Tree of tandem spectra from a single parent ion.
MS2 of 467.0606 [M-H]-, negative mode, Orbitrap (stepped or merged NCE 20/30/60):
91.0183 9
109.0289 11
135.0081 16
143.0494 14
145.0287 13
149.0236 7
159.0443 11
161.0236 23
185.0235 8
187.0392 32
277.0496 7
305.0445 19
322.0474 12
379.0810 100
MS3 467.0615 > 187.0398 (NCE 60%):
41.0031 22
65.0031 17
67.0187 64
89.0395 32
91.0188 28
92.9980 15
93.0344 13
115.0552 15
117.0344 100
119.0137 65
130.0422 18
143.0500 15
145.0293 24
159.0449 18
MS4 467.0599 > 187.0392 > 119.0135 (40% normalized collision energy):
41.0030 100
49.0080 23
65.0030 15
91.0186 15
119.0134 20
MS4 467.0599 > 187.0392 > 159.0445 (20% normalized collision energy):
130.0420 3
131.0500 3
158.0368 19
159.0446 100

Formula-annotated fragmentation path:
C23H15O11- -(C12H8O8)-> C11H7O3- -(CO)-> C10H7O2-
1. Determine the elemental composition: C23H16O11
2. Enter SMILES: O=C(O)c1cc(=O)c2c(OCC(O)COc3cccc4oc(C(=O)O)cc(=O)c34)cccc2o1
3. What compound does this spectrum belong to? cromolyn
